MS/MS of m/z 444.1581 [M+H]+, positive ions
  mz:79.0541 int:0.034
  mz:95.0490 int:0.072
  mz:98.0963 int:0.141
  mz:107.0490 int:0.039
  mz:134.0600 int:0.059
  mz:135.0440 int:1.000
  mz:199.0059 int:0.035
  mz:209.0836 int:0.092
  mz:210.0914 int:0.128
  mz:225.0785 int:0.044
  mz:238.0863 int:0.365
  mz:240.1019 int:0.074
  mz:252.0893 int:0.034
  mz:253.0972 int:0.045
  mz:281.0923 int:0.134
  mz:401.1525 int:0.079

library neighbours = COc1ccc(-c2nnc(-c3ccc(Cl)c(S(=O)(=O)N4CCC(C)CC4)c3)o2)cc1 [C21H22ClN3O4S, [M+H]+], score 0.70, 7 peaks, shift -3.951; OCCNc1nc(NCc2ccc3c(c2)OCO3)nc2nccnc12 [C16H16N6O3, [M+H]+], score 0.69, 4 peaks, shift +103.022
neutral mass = 443.1515
candidate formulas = C12H23F2N9O5S (-0.6 ppm), C22H25N3O5S (-1.5 ppm), C18H32F2NO3PS2 (-4.8 ppm), C19H26ClF4NO4 (+4.9 ppm); 108 CHNOPSFCl formulas within 5 ppm
formula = C22H25N3O5S
precursor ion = C22H26N3O5S+
fragments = 281.0923 C16H13N2O3+; 98.0963 C6H12N+; 95.0490 C6H7O+
smiles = COc1ccccc1-c1nnc(-c2ccc(OC)c(S(=O)(=O)N3CCCCCC3)c2)o1
name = 1-{2-METHOXY-5-[5-(2-METHOXYPHENYL)-1,3,4-OXADIAZOL-2-YL]BENZENESULFONYL}AZEPANE
instrument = Orbitrap ID-X
collision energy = NCE 60
